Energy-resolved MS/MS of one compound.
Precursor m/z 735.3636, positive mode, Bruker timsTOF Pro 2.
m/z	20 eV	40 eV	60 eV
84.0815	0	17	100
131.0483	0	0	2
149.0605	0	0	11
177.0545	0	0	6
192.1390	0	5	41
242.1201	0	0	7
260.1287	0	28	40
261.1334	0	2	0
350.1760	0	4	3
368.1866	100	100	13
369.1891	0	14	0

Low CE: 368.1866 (C22H26NO4+) most intense. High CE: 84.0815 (C5H10N+) most intense.
Adduct	[2M+H]+
Fragments	368.1866 C22H26NO4+; 260.1287 C15H18NO3+; 192.1390 C12H18NO+; 149.0605 C9H9O2+; 84.0815 C5H10N+
Formula	C22H25NO4
Name	4-{3-[4-(4-methylphenoxy)piperidin-1-yl]-3-oxopropyl}benzoic acid
Smiles	Cc1ccc(OC2CCN(C(=O)CCc3ccc(C(=O)O)cc3)CC2)cc1
